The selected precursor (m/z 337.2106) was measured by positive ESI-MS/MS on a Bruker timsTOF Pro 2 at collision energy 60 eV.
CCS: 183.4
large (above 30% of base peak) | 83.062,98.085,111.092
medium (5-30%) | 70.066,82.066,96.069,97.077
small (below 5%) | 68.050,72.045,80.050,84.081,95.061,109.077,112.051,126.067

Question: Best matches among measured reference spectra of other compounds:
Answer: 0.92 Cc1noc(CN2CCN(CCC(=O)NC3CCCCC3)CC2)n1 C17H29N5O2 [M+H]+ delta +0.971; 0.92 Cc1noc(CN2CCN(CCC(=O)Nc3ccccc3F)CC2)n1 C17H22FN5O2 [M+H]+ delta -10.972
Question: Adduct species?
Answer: [M+H]+
Question: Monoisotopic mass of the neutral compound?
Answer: 336.2022
Question: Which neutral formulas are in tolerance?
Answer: C19H29FN2S (-0.7 ppm), C14H24N8O2 (+3.3 ppm), C9H24F4N8O (+7.1 ppm); 26 CHNOPSFCl formulas within 10 ppm
Question: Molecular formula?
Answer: C14H24N8O2
Question: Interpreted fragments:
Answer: 111.092 C6H11N2+; 98.085 C5H10N2+; 97.077 C5H9N2+; 96.069 C5H8N2+; 95.061 C5H7N2+; 83.062 C4H7N2+; 82.066 C5H8N+; 70.066 C4H8N+
Question: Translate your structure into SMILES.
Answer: CN(C)c1noc(CN2CCN(Cc3nc(N(C)C)no3)CC2)n1
